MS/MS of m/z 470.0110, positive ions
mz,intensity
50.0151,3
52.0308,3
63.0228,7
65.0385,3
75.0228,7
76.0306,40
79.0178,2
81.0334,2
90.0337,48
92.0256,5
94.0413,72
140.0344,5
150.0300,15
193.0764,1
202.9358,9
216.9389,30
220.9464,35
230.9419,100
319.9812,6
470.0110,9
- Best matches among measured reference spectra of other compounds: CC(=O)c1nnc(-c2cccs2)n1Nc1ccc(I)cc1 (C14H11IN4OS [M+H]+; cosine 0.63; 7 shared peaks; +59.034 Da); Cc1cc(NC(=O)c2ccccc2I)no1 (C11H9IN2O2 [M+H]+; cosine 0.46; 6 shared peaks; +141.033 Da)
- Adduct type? [M]+
- Which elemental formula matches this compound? C19H13IN5O2+
- Give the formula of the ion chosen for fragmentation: C19H13IN5O2+
- Which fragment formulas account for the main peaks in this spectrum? 202.9358 C6H4I+; 92.0256 C6H4O+; 90.0337 C6H4N+; 76.0306 C6H4+; 75.0228 C6H3+
- Identify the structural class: Azoles / Tetrazoles
- Top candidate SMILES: O=[N+]([O-])c1ccc(-[n+]2nc(-c3ccccc3)nn2-c2ccc(I)cc2)cc1
- State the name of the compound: Iodonitrotetrazolium
- MS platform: Orbitrap ID-X
- Energy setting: stepped or merged NCE 20/30/60
